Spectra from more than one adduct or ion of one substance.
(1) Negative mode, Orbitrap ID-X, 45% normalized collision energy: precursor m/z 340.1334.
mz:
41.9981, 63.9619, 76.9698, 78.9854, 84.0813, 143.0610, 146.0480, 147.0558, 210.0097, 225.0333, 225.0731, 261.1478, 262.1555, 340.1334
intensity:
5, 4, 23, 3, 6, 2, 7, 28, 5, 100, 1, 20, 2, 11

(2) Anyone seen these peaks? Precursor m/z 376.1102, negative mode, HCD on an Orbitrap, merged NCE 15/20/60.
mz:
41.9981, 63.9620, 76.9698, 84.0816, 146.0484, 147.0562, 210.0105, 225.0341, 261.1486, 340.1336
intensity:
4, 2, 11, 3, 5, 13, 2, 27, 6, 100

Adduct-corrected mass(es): 341.1407 from 340.1334 as [M-H]-; 341.1408 from 376.1102 as [M+Cl]-.
- Molecular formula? C15H23N3O4S
- Exercise: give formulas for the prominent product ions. from the [M+Cl]- precursor, 340.1336 C15H22N3O4S-; 261.1486 C14H19N3O2-; 225.0341 C9H9N2O3S-; 147.0562 C8H7N2O-; 76.9698 CHO2S-
- Top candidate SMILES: CC1CN(C(=O)NCc2cccc(NS(C)(=O)=O)c2)CCCO1
